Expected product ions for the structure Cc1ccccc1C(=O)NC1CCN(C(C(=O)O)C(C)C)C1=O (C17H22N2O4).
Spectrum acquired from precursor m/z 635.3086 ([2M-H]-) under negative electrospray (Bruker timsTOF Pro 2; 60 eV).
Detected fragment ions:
dominant [30-100%]: 273.1598, 134.0610. intermediate [5-30%]: 317.1519, 202.0893, 83.0519.
CCS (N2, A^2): 240.8
